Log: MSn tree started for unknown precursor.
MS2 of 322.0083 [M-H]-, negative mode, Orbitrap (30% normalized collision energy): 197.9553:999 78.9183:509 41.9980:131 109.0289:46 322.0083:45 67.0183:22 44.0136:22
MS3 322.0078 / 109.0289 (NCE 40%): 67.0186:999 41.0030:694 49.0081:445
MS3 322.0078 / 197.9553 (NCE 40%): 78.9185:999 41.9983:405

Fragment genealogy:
C14H13BrNO3-, minus C8H8BrNO gives C6H5O2-
C14H13BrNO3-, minus C7H8O2 gives C7H5BrNO-
Formula: C14H14BrNO3
Smiles: O=C(NCCC(O)c1ccoc1)c1cccc(Br)c1
